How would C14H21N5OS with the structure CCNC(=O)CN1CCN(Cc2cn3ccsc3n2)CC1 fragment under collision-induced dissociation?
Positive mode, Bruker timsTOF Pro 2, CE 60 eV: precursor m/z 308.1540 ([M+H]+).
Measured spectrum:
tall [>30%]: 111.001, 137.017 [C6H5N2S+]
medium [5-30%]: 110.006
short [<5%]: 97.076 [C5H9N2+], 98.084 [C5H10N2+]
